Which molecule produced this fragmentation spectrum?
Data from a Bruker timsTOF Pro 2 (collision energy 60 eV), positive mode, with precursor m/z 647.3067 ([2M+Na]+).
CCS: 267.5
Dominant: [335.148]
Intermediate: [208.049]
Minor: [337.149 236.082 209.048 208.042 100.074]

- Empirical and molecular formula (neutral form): C17H20N4O2
- Assigned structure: O=C(c1nccc2cccnc12)N1CC(CN2CCOCC2)C1
- Proper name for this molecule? 8-{3-[(morpholin-4-yl)methyl]azetidine-1-carbonyl}-1,7-naphthyridine
